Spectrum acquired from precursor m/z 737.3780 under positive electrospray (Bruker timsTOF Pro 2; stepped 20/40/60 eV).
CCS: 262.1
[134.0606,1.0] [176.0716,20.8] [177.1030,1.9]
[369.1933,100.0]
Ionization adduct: [2M+H]+. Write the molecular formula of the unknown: C20H24N4O3. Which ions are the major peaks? 369.1933 C20H25N4O3+, 176.0716 C10H10NO2+. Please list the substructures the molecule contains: amide, benzene ring, pyridine, morpholine. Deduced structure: CC(=O)Nc1cccc(C(=O)NCc2cccc(N3CCOCC3)n2)c1C.
